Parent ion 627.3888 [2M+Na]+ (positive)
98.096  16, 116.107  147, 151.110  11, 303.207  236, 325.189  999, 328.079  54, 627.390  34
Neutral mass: 302.1994
What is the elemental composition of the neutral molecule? C18H26N2O2
MS2 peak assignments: 325.189 C18H26N2NaO2+; 116.107 C6H14NO+
Structure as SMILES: O=C(NC1CCC(c2ccccc2)C1)N1CCCC(CO)C1
Instrument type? Bruker timsTOF Pro 2
Energy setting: stepped 20/40/60 eV
CCS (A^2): 251.0
